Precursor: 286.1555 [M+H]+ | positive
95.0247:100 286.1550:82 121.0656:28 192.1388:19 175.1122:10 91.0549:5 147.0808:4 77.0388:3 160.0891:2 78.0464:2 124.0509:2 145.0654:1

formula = C16H19N3O2
precursor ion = C16H20N3O2+
smiles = COc1ccc(CC2CCN(C(=O)c3cc[nH]n3)C2)cc1
instrument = Bruker timsTOF Pro 2
collision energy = 20/40/60 eV combined
ccs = 166.8
